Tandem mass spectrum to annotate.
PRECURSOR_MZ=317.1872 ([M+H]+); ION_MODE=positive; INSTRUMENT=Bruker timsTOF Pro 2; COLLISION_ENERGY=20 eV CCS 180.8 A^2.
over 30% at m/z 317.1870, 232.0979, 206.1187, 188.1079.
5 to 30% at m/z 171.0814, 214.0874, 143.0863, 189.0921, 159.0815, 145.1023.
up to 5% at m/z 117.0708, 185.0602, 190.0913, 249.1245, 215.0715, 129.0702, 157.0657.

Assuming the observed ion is [M+H]+, M is 317.1872 - 1.0073 = 316.1799 Da.
Mass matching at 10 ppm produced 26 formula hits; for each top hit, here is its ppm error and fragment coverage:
C9H26FN6O3P +3.5 ppm, 95%
C18H24N2O3 +3.9 ppm, 98%
C8H22F2N8O3 +5.2 ppm, 79%
C11H21FN8O2 +8.8 ppm, 52%
C18H24N2O3 (+3.9 ppm, RDBE 8) gives the best fit to the product ions.
Interpretation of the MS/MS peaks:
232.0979 C13H14NO3+, loss of C5H11N
214.0874 C13H12NO2+, loss of C5H13NO
206.1187 C12H16NO2+, loss of C6H9NO
189.0921 C12H13O2+, loss of C6H12N2O
188.1079 C12H14NO+, loss of C6H11NO2
171.0814 C12H11O+, loss of C6H14N2O2
159.0815 C11H11O+, loss of C7H14N2O2
145.1023 C11H13+, loss of C7H12N2O3
143.0863 C11H11+, loss of C7H14N2O3
Parts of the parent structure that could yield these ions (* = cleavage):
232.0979 *C(=O)N1CCC(c2ccccc2C(=O)O)CC1
214.0874 *C(=O)c1ccccc1C1CCN(C(*)=O)CC1
206.1187 *N1CCC(c2ccccc2C(=O)O)CC1
189.0921 *CCC(CC*)c1ccccc1C(=O)O
Result: 2-(1-{[(2-methylcyclopropyl)methyl]carbamoyl}piperidin-4-yl)benzoic acid | C18H24N2O3 | C1(CNC(=O)N2CCC(c3ccccc3C(=O)O)CC2)CC1C
